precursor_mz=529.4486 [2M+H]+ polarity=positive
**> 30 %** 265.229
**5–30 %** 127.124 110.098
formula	C16H28N2O
fragments	265.229 C16H29N2O+, 127.124 C7H15N2+, 110.098 C7H12N+
groups	amide; secondary amine; pyrrolidine
smiles	O=C(CC1CCCCCC1)N1CCC2(CCCN2)C1
instrument	Bruker timsTOF Pro 2
collision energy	40 eV
ccs	239.5
